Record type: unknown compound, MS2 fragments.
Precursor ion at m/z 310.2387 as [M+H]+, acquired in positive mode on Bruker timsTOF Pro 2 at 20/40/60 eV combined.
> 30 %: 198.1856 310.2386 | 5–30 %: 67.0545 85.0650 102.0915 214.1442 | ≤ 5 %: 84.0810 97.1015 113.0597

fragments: 214.1442 C11H20NO3+; 198.1856 C12H24NO+; 102.0915 C5H12NO+; 85.0650 C5H9O+; 67.0545 C5H7+
formula: C18H31NO3
rdbe: 4
name: N-(4-methylcyclohexyl)-N-[(oxolan-2-yl)methyl]oxane-4-carboxamide
smiles: CC1CCC(N(CC2CCCO2)C(=O)C2CCOCC2)CC1
